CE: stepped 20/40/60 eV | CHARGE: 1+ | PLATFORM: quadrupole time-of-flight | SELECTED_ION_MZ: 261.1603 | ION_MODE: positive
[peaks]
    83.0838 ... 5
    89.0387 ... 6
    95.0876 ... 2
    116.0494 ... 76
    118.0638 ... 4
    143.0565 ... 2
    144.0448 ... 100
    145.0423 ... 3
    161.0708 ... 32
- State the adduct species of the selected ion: [M+H]+
- From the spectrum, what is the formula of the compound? C15H20N2O2
- Neutral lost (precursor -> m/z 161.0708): C6H12O
- Propose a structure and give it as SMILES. CCC(C)(CCO)NC(=O)c1cccc2cc[nH]c12
